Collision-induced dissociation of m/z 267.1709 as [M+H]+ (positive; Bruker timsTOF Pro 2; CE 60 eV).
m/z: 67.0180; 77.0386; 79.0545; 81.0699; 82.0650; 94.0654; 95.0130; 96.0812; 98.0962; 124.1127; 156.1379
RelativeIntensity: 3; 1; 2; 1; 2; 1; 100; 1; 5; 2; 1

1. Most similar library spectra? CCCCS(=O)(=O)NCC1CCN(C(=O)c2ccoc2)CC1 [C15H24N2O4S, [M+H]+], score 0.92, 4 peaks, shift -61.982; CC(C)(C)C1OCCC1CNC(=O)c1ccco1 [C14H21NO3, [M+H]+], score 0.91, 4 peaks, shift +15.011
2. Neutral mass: 266.1630
3. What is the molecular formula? C14H22N2O3
4. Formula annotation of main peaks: 98.0962 C6H12N+; 95.0130 C5H3O2+
5. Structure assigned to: N-{[1-(2-methoxyethyl)piperidin-4-yl]methyl}furan-3-carboxamide
6. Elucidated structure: COCCN1CCC(CNC(=O)c2ccoc2)CC1
